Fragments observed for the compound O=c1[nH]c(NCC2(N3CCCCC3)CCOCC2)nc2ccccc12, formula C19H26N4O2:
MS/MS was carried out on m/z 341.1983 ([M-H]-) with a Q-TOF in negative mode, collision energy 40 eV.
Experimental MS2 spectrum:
116.0384 3
159.0430 11
160.0505 7
173.0601 18
174.0690 4
226.0993 67
256.1099 57
341.2002 100
CCS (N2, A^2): 187.0
